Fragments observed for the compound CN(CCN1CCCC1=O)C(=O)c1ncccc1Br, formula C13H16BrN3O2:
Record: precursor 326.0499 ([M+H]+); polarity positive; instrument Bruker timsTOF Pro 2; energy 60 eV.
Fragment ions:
Ion m/z: 155.945 112.076 125.108 76.019 84.082 69.035 183.940 173.956 82.066 128.934
intensity: 100 22 10 7 5 4 4 3 2 2
annotation: [C5H3BrN+] [C6H10NO+] [C7H13N2+] [C5H2N+] [C5H10N+] [C4H5O+] [C6H3BrNO+] - [C5H8N+] -
Collision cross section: 157.6
